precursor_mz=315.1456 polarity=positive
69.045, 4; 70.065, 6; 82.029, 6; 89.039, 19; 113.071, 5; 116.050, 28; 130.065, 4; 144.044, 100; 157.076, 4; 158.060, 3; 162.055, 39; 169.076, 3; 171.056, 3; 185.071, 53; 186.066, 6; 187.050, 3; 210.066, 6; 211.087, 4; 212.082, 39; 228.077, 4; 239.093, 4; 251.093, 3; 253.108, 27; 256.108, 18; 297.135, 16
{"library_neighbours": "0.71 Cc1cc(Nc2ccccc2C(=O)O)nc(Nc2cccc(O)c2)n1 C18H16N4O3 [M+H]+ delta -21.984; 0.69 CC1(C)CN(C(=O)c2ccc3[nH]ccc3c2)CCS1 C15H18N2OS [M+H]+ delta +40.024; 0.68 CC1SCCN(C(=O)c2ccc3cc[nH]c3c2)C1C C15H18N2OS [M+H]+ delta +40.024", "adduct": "[M+H]+", "formula": "C16H18N4O3", "smiles": "Cc1cc(Nc2ccccc2C(=O)O)nc(N2CCOCC2)n1", "instrument": "Orbitrap ID-X", "collision_energy": "NCE 60"}
